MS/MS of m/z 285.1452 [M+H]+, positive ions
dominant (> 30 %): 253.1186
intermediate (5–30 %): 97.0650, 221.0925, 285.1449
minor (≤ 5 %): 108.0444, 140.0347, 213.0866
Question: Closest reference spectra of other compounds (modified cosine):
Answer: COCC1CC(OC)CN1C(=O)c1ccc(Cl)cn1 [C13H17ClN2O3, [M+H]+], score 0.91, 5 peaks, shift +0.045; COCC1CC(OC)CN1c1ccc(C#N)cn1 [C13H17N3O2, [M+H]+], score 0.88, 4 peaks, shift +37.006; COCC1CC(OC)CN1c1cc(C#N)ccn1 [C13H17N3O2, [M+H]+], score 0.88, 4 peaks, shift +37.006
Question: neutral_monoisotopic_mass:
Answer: 284.1372
Question: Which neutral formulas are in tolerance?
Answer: C14H24N2S2 (-0.6 ppm), C13H20N2O5 (+2.5 ppm), C11H25FN2OS2 (-4.6 ppm), C8H21ClN6O3 (+5.5 ppm); 23 CHNOPSFCl formulas within 10 ppm
Question: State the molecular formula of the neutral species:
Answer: C13H20N2O5
Question: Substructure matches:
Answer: amide, methoxy, pyrrolidine
Question: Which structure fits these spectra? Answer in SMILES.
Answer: COCc1cc(C(=O)N2CC(OC)CC2COC)no1
Question: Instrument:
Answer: Bruker timsTOF Pro 2
Question: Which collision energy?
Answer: 20 eV
Question: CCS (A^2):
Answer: 163.8
